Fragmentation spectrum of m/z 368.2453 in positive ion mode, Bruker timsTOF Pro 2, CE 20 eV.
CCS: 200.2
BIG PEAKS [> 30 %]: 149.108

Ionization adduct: [M+H]+. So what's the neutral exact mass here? 367.2372. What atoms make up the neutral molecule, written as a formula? C21H29N5O. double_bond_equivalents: 10. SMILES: CCN(C)c1ccc(CN2CCC(C(=O)Nc3ccc(C)cn3)CC2)cn1.
